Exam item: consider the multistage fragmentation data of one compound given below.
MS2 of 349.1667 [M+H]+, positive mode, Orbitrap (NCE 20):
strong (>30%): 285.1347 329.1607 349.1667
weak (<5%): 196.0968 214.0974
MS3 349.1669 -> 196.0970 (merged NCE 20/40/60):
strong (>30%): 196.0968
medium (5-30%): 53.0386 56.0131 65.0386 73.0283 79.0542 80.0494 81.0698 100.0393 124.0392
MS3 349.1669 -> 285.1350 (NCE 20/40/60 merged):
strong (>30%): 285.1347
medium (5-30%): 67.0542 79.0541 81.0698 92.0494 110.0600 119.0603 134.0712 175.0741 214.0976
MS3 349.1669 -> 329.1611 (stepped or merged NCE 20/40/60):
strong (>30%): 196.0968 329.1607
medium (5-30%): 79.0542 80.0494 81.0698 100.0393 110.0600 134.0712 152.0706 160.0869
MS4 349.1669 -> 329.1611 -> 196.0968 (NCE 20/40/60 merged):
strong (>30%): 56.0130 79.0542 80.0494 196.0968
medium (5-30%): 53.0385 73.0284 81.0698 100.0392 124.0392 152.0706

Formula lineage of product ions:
C17H22FN4O3+ -(C2H5FO)-> C15H17N4O2+
C17H22FN4O3+ -(FH)-> C17H21N4O3+
1. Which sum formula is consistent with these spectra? C17H21FN4O3
2. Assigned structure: Cc1cccc(-c2noc(CC3CCN(C(=O)OCCF)CC3)n2)n1
